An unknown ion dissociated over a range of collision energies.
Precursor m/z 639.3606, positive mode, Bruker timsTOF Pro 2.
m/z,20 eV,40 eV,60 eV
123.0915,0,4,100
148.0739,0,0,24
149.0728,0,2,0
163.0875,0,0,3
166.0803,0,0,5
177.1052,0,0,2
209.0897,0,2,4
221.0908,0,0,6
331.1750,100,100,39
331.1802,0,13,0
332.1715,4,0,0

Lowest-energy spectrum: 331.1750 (C15H24N4NaO3+) on top. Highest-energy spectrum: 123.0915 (C7H11N2+) on top.
adduct	[2M+Na]+
fragments	331.1750 C15H24N4NaO3+, 148.0739 C7H11NNaO+, 123.0915 C7H11N2+
formula	C15H24N4O3
smiles	CCc1nn(C)cc1CNC(=O)N1CC(C)CC(C(=O)O)C1
